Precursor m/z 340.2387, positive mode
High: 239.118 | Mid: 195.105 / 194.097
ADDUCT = [M+H]+
FORMULA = C21H29N3O
FRAGMENTS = 239.118 C15H15N2O+, 195.105 C14H13N+, 194.097 C14H12N+
CLASS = Pyridines and derivatives / Pheniramines
SMILES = CC(C)N(CCC(C(N)=O)(c1ccccc1)c1ccccn1)C(C)C
NAME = disopyramide
INSTRUMENT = Orbitrap ID-X
COLLISION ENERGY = NCE 30
